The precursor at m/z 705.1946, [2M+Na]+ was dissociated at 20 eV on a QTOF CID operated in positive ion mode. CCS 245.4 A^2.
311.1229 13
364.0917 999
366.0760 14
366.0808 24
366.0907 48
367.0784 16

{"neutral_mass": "341.1021", "formula": "C12H18F3N3O3S", "rdbe": "4"}
